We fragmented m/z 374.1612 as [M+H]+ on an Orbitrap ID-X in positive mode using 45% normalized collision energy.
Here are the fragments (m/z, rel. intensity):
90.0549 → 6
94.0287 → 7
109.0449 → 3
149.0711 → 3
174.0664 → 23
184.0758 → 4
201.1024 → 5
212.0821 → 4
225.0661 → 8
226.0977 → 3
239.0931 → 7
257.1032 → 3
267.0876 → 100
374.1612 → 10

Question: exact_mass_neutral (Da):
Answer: 373.1539
Question: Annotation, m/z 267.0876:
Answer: C14H11N4O2+
Question: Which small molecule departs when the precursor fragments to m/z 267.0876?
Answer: C7H9N
Question: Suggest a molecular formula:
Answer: C21H19N5O2
Question: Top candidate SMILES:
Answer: Cc1ccc2oc(Nc3ncc(C(=O)Nc4ccccc4C)c(C)n3)nc2c1
